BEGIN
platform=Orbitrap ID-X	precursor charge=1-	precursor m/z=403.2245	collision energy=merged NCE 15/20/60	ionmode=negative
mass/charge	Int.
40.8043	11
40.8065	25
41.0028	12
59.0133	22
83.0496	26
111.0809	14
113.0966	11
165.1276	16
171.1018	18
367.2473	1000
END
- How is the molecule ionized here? [M+Cl]-
- Exact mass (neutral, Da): 368.2563
- Elemental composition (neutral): C21H36O5
- List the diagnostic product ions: 59.0133 = acetate or sugar cross-ring ion
- Number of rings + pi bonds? 4
- Contained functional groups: carboxylic acid, alcohol
- Structure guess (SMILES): CCCCCC(C)(O)C=CC1C(O)CC(O)C1CC=CCCCC(=O)O
- Library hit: Carboprost
